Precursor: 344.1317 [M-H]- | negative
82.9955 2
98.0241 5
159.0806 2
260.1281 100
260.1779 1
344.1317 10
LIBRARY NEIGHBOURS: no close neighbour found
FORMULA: C19H23NO3S
SMILES: O=C(NCC(C)(O)c1cccs1)C1(c2ccccc2)CCOCC1
INSTRUMENT: Orbitrap ID-X
COLLISION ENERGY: NCE 20
